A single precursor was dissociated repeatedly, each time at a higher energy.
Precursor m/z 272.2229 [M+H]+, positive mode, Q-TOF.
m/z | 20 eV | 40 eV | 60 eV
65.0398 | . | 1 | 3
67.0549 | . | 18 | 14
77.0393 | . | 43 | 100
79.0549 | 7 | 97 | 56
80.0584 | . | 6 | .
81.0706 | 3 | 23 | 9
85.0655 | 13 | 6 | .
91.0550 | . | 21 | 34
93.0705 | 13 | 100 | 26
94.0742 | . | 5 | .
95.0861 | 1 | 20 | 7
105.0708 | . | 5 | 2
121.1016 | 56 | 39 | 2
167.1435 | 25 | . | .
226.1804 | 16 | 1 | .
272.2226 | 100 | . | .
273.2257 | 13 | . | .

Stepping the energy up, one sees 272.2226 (C15H30NO3+) lose its lead to 77.0393 (C6H5+).
{"fragments": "226.1804 C13H24NO2+, 167.1435 C11H19O+, 121.1016 C9H13+, 95.0861 C7H11+, 93.0705 C7H9+, 91.0550 C7H7+, 85.0655 C5H9O+, 81.0706 C6H9+", "formula": "C15H29NO3", "smiles": "CCOC1CC(NCC(O)COC)C12CCCCC2", "name": "(2S)-1-({3-ethoxyspiro[3.5]nonan-1-yl}amino)-3-methoxypropan-2-ol"}
